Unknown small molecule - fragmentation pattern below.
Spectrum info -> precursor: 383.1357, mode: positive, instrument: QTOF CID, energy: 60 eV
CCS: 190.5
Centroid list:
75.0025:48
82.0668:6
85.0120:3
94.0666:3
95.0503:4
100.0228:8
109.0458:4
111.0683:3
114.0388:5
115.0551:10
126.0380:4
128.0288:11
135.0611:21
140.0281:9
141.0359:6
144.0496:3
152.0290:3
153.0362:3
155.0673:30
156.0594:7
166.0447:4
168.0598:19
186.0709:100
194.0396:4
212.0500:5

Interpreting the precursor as [M+H]+ gives M = 383.1357 - 1.0073, i.e. 382.1284 Da.
Searched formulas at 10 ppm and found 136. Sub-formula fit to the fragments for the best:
C12H18N10O3S 0.0 ppm, 99%
C14H21F3N4O3S -0.6 ppm, 100%
C10H20F2N10S2 +0.6 ppm, 99%
C15H25F2N2O3PS -1.9 ppm, 100%
C17H20F2N4O2S +2.4 ppm, 98%
Coverage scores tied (C17H20F2N4O2S, C14H21F3N4O3S); formula set to C17H20F2N4O2S (+2.4 ppm, RDBE 9).
Observed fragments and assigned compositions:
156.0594 C6H10N3S+, loss of C11H11F2NO2
155.0673 C9H9F2+, loss of C8H12N4O2S
140.0281 C5H6N3S+, loss of C12H15F2NO2
Give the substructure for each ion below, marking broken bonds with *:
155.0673 *Cc1cccc(C(C)(F)F)c1
So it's CC(F)(F)c1cccc(CNC(=O)Nc2nnc(C3CCOCC3)s2)c1, which fits C17H20F2N4O2S.
